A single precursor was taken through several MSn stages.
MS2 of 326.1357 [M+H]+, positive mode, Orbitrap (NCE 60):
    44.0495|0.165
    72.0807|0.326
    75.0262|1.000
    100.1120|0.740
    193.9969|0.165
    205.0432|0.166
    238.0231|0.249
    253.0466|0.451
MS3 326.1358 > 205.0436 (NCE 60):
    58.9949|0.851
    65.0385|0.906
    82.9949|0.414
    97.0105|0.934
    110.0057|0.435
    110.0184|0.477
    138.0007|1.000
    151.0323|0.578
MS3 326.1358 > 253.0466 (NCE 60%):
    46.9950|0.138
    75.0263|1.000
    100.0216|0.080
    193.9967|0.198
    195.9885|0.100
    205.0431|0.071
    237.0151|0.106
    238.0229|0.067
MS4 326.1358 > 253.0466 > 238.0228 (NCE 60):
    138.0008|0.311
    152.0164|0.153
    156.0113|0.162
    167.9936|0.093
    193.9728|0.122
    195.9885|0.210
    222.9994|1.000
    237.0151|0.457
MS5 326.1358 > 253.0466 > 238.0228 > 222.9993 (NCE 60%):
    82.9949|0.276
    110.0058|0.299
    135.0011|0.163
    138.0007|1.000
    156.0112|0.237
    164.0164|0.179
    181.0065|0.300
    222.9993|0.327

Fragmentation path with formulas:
C15H24N3OS2+ -(C5H15NS)-> C10H9N2OS+
C15H24N3OS2+ -(C4H11N)-> C11H13N2OS2+ -(CH3)-> C10H10N2OS2+ -(CH3)-> C9H7N2OS2+
Formula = C15H23N3OS2
Smiles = CCN(CC)CCOc1nc(SC)nc2sc(C)c(C)c12
